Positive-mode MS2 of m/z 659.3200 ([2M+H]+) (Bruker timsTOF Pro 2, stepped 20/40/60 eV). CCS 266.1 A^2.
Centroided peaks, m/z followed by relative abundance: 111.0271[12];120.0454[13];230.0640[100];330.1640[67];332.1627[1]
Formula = C18H23N3OS
Fragments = 330.1640 C18H24N3OS+, 230.0640 C13H12NOS+, 120.0454 C7H6NO+
Smiles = Cc1ccc(CNc2ccc(C(=O)N3CCN(C)CC3)cc2)s1
